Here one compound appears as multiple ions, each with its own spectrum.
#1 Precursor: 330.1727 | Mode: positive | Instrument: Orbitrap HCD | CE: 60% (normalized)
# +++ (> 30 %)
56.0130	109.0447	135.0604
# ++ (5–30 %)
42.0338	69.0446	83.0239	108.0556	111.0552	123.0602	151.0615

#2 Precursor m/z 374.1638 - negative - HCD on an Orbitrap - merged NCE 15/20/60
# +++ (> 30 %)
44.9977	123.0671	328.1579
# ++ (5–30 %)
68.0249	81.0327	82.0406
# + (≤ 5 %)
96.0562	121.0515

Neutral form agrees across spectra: 329.1654 from 330.1727 as [M+H]+, 329.1656 from 374.1638 as [M+HCOO]-.
MolecularFormula: C17H20FN5O. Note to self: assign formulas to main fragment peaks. from the [M+H]+ precursor, 151.0615 C6H7N4O+; 135.0604 C9H8F+; 111.0552 C5H7N2O+; 109.0447 C7H6F+; 56.0130 C2H2NO+. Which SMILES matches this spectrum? O=C(NCC1(Cc2ccc(F)cc2)CC1)N1CCn2ncnc2C1.
